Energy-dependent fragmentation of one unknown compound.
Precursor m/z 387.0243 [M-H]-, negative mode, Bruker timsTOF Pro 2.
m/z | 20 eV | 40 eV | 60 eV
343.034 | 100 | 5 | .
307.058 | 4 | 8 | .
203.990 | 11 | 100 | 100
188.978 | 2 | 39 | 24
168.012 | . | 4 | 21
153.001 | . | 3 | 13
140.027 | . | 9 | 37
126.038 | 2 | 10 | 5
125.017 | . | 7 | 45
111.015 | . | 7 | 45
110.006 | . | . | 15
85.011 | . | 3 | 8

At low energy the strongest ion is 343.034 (C14H16ClN2O2S2-), but at high energy 203.990 (C7H7ClNO2S-) outgrows it.
1. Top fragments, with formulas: 343.034 C14H16ClN2O2S2-, 203.990 C7H7ClNO2S-, 188.978 C7H6ClO2S-, 168.012 C7H6NO2S-, 153.001 C7H5O2S-, 111.015 C5H5NS-, 110.006 C5H4NS-
2. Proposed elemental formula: C15H17ClN2O4S2
3. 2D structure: Cc1nc(C)c(CCNS(=O)(=O)c2cc(C)c(Cl)c(C(=O)O)c2)s1
